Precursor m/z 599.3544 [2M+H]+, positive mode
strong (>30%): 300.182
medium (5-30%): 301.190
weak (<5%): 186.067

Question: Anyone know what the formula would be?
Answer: C16H21N5O
Question: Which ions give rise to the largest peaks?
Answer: 300.182 C16H22N5O+
Question: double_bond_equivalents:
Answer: 9
Question: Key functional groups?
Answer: amide; secondary amine; benzene ring; piperazine
Question: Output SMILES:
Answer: CC1CN(C(=O)c2ccccc2Cn2cncn2)CC(C)N1
Question: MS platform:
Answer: Bruker timsTOF Pro 2
Question: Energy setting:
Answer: 20 eV
Question: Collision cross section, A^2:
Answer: 241.3
